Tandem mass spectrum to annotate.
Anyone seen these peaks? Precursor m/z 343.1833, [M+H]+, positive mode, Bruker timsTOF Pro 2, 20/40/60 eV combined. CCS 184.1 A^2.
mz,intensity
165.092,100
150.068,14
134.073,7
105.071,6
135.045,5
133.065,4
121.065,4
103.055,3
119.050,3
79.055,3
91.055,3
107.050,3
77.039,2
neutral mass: 342.1755
formula: C17H24F2N2O3
rdbe: 6
groups: methoxy, urea, benzene ring
smiles: COc1ccc(C(C)NC(=O)NC2CCC(F)(F)CC2)cc1OC
